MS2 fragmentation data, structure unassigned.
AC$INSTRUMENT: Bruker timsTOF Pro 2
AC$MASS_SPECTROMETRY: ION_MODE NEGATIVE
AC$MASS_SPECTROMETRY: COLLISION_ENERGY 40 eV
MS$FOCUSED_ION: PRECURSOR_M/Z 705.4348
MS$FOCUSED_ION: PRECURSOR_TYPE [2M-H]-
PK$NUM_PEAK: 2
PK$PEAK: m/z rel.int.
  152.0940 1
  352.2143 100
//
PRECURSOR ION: C40H53N10O2-
FORMULA: C20H27N5O
SMILES: Cc1ccccc1C(C(=O)N1CCC(c2nn[nH]n2)CC1)C1CCCC1
